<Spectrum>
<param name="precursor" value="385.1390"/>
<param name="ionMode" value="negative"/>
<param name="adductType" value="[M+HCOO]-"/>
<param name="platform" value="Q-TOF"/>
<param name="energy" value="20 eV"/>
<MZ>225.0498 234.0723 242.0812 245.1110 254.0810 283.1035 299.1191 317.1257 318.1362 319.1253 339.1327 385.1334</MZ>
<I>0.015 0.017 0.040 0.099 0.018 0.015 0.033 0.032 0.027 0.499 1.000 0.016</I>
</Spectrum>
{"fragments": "339.1327 C17H18F3N2O2-; 319.1253 C17H17F2N2O2-; 299.1191 C17H16FN2O2-", "formula": "C17H19F3N2O2", "rdbe": "8", "groups": "amide, benzene ring, trifluoromethyl", "smiles": "CNC(=O)C1CN(C(=O)C2(Cc3ccc(C(F)(F)F)cc3)CC2)C1"}
